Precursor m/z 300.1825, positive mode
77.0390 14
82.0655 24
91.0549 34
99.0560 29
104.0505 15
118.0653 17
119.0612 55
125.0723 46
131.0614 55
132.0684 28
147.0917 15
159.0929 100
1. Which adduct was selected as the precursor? [M+H]+
2. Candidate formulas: C16H21N5O (+2.0 ppm), C15H26ClN3O (-4.1 ppm), C15H25NO5 (+6.5 ppm), C13H27F2NO2S (+7.2 ppm), C12H27ClFN3O2 (-7.9 ppm); 17 CHNOPSFCl formulas within 10 ppm
3. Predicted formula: C16H21N5O
4. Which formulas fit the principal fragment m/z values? 159.0929 C10H11N2+, 131.0614 C8H7N2+, 119.0612 C7H7N2+
5. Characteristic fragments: 77.0390 = phenyl
6. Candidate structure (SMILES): CCn1c(CN2CC(N3CCNC3=O)C2)nc2ccccc21
7. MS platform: Bruker timsTOF Pro 2
8. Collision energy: 60 eV
9. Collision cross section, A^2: 168.6
